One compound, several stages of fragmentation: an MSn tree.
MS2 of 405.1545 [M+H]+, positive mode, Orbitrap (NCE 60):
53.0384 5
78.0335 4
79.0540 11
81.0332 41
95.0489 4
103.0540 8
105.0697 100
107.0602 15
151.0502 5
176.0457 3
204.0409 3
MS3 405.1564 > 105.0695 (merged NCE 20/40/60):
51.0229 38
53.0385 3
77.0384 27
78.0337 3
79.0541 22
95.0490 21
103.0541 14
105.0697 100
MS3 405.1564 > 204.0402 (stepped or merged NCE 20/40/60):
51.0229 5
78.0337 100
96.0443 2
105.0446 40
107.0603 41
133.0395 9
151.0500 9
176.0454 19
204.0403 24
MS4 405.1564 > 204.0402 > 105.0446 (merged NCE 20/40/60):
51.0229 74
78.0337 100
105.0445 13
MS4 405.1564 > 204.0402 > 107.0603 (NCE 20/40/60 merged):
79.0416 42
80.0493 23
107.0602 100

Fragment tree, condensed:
C22H21N4O4+ -(C14H12N4O4)-> C8H9+
C22H21N4O4+ -(C13H15NO)-> C9H6N3O3+
formula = C22H20N4O4
smiles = O=C(Cn1c(=O)n(CCc2ccccc2)c(=O)c2ncccc21)NCc1ccco1
